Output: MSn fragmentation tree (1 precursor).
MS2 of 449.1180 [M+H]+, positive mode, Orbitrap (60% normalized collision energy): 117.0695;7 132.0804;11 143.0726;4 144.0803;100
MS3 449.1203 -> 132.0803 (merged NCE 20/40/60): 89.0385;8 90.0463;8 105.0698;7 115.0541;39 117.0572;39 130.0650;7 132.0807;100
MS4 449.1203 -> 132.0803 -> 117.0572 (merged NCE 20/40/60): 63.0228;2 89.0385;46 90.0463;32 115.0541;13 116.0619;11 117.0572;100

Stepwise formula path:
C21H25N2O5S2+ -(C12H15NO5S2)-> C9H10N+ -(CH3)-> C8H7N+
1. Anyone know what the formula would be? C21H24N2O5S2
2. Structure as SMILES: COc1ccc(S(=O)(=O)C2CS(=O)(=O)CC2NCCc2c[nH]c3ccccc23)cc1
